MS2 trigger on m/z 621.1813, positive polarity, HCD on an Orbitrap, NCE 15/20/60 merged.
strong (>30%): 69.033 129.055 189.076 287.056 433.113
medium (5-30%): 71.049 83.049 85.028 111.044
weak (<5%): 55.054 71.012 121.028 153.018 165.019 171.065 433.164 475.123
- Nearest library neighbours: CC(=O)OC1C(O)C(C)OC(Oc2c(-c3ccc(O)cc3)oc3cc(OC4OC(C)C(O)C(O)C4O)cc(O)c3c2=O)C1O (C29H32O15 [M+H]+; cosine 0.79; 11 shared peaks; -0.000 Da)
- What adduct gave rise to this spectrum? [M+H]+
- Molecular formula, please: C29H32O15
- MS2 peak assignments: 433.113 C21H21O10+, 287.056 C15H11O6+, 189.076 C8H13O5+, 129.055 C6H9O3+, 111.044 C6H7O2+, 83.049 C5H7O+, 71.049 C4H7O+, 69.033 C4H5O+
- Which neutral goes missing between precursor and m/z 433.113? C8H12O5
- Name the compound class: Flavonoid glycosides
- What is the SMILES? CC(=O)OC1C(C)OC(Oc2c(-c3ccc(O)cc3)oc3cc(OC4OC(C)C(O)C(O)C4O)cc(O)c3c2=O)C(O)C1O
- Organism(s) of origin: Epimedium sutchuenense, Dryopteris crassirhizoma
